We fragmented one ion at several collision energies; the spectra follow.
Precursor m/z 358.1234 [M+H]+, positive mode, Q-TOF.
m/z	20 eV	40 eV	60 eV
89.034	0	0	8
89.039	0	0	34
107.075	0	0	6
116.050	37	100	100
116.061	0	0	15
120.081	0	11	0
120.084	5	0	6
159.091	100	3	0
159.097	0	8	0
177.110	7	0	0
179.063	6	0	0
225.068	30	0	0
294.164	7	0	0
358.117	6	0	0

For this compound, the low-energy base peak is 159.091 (C10H11N2+) and the high-energy base peak is 116.050 (C8H6N+).
1. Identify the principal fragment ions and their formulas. 225.068 C10H13N2O2S+; 159.091 C10H11N2+; 120.081 C8H10N+; 116.050 C8H6N+; 89.039 C7H5+
2. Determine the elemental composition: C18H19N3O3S
3. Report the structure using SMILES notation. c1(C)ccccc1NC(=O)CN(C)S(=O)(=O)Cc1ccc(C#N)cc1
